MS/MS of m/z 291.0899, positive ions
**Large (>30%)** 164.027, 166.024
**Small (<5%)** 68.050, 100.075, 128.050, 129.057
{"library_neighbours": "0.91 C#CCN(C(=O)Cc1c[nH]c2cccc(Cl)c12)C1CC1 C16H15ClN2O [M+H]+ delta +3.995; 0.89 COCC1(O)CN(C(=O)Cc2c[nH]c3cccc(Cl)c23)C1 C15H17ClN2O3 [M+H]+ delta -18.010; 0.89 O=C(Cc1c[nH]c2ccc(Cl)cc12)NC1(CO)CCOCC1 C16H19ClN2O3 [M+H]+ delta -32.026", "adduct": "[M+H]+", "neutral_mass": "290.0822", "candidate_formulas": "C15H15ClN2O2 (+1.4 ppm), C13H19FO2S2 (+5.4 ppm), C10H15FN4O3S (-7.8 ppm); 52 CHNOPSFCl formulas within 10 ppm", "formula": "C15H15ClN2O2", "fragments": "164.027 C9H7ClN+, 128.050 C9H6N+", "groups": "amide; methoxy; benzene ring; indole; aryl chloride; alkyne", "name": "2-(4-chloro-1H-indol-3-yl)-N-(1-methoxybut-3-yn-2-yl)acetamide", "smiles": "C#CC(COC)NC(=O)Cc1c[nH]c2cccc(Cl)c12", "instrument": "Bruker timsTOF Pro 2", "collision_energy": "40 eV", "ccs": "159.2"}
